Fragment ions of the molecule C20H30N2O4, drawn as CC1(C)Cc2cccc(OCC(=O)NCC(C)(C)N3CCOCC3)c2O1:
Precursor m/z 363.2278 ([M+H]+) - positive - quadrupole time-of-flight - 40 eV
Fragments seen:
#	mass/charge	Intensity	Ion
1	72.0814	9	C4H10N+
2	84.0812	11	C5H10N+
3	88.0763	18	C4H10NO+
4	91.0547	3	C7H7+
5	98.0608	4	C5H8NO+
6	113.0840	16	C6H11NO+
7	119.0860	7	C9H11+
8	135.0446	75	C8H7O2+
9	147.0812	11	C10H11O+
10	149.0601	8	C9H9O2+
11	159.0812	5	C11H11O+
12	161.0963	3	C11H13O+
13	163.0762	4	C10H11O2+
14	164.0834	11	C10H12O2+
15	177.0916	100	C11H13O2+
16	189.0916	3	C12H13O2+
17	219.1380	2
18	231.1389	4
19	248.1649	3	C15H22NO2+
20	276.1602	32	C16H22NO3+
Collision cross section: 188.0
